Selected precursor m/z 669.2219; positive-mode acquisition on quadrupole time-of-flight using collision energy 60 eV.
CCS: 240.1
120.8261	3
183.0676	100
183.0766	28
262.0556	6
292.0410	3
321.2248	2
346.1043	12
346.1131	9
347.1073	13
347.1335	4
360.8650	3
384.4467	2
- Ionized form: [2M+Na]+
- Provide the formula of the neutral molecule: C16H18FNO5
- DBE: 8
- Give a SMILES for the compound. O=C(NC1CCOc2c(F)cccc21)C1=CC(O)C(O)C(O)C1
- Putative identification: (3R,4S,5R)-N-(8-fluoro-3,4-dihydro-2H-1-benzopyran-4-yl)-3,4,5-trihydroxycyclohex-1-ene-1-carboxamide
